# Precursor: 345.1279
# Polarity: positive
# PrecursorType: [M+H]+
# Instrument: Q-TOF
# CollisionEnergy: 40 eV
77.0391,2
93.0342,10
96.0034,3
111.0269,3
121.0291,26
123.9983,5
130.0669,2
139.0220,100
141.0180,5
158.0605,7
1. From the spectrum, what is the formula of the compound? C18H20N2O3S
2. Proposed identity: 3-[4-(5-ethylthiophene-2-carbonyl)piperazine-1-carbonyl]phenol
3. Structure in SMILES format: CCc1ccc(C(=O)N2CCN(C(=O)c3cccc(O)c3)CC2)s1
